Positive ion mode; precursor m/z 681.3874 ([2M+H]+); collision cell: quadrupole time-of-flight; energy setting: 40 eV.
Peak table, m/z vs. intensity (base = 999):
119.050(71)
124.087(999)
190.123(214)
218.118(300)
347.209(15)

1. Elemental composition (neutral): C19H24N4O2
2. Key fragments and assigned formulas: 218.118 C13H16NO2+, 190.123 C12H16NO+, 124.087 C6H10N3+, 119.050 C8H7O+
3. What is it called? 2-methyl-N-(3-methyl-1-oxo-1-{1H,4H,5H,6H,7H-pyrazolo[4,3-c]pyridin-5-yl}butan-2-yl)benzamide
4. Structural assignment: Cc1ccccc1C(=O)NC(C(=O)N1CCc2[nH]ncc2C1)C(C)C
